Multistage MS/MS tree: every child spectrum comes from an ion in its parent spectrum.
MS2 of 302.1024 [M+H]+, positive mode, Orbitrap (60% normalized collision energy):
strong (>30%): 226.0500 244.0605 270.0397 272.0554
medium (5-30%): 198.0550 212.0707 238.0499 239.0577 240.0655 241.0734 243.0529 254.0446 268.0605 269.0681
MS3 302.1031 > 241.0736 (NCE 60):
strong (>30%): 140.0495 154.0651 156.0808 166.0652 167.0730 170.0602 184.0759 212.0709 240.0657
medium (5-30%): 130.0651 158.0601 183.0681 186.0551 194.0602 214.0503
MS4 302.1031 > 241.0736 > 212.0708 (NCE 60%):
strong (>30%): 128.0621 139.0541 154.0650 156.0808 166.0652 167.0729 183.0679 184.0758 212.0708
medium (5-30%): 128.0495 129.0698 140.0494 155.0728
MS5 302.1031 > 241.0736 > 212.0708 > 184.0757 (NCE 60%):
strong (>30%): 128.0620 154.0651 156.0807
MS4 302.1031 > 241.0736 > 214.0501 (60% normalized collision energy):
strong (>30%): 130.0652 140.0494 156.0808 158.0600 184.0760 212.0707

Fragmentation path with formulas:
C16H16NO5+ -(C2H5O2)-> C14H11NO3+ -(CHO)-> C13H10NO2+ -(CO)-> C12H10NO+
C16H16NO5+ -(C2H5O2)-> C14H11NO3+ -(C2H3)-> C12H8NO3+
1. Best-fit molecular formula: C16H15NO5
2. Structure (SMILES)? COc1cc2c(c(O)c1OC)c(=O)c1cccc(O)c1n2C
3. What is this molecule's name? 1,5-dihydroxy-2,3-dimethoxy-10-methyl-9-acridone
4. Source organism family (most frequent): Rutaceae
